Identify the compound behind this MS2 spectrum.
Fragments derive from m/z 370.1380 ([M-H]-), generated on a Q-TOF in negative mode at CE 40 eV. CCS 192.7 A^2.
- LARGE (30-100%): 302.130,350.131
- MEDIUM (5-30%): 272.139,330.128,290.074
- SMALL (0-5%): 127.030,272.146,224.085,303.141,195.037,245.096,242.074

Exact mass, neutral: 371.1457
Which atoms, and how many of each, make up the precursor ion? C17H19F3N3O3-
Top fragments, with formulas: 350.131 C17H18F2N3O3-; 330.128 C17H17FN3O3-; 302.130 C16H17FN3O2-; 127.030 C8H3N2-
Losses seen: FH (hydrogen fluoride) to 350.131
State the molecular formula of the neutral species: C17H20F3N3O3
Double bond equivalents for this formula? 8
Write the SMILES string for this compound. CC(C)(O)C1CCCN1C(=O)c1ccc2c(c1)[nH]c(=O)n2CC(F)(F)F
